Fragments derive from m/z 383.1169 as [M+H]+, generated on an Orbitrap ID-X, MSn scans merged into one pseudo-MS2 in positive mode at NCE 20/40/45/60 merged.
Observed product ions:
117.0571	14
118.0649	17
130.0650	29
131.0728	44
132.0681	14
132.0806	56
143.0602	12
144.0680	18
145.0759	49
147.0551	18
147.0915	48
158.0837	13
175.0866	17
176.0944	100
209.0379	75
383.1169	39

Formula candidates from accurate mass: C19H18N4O3S (-0.9 ppm), C13H17F3N4O6 (-1.0 ppm), C10H24ClFN4O6S (+1.9 ppm), C17H25Cl2FO4 (-4.6 ppm); 70 CHNOPSFCl formulas within 5 ppm
Chemical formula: C19H18N4O3S
Main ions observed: 209.0379 C9H9N2O2S+; 176.0944 C10H12N2O+; 147.0915 C9H11N2+; 145.0759 C9H9N2+; 132.0806 C9H10N+
Deduced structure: O=C1CCCc2cc(NS(=O)(=O)c3cnn(-c4ccccc4)c3)ccc2N1
